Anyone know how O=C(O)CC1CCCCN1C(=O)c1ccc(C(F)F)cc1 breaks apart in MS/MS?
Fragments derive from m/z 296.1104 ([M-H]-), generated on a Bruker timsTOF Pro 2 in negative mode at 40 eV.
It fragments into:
# m/z, int, Annotation
87.0251, 5, 
107.0311, 52, 
127.0368, 100, C7H5F2-
252.1213, 4, C14H16F2NO-
Ion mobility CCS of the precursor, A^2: 171.4
